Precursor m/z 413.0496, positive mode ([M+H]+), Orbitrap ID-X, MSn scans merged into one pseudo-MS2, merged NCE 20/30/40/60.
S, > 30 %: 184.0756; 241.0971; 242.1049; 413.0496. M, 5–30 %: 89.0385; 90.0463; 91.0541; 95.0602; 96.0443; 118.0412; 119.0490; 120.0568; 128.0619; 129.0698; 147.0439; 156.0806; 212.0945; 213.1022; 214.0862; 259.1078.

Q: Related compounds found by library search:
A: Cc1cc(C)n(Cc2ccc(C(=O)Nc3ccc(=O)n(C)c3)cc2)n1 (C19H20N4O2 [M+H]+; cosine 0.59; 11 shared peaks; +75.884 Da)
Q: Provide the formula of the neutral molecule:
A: C20H17BrN2O3
Q: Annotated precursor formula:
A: C20H18BrN2O3+
Q: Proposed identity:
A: 3-[(2-bromophenoxy)methyl]-4-methoxy-N-(3-pyridinyl)benzamide
Q: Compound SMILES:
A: COc1ccc(C(=O)Nc2cccnc2)cc1COc1ccccc1Br
